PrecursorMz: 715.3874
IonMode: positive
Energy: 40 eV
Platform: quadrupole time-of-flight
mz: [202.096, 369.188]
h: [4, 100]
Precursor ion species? [2M+Na]+. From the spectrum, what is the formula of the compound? C16H25F3N4O.
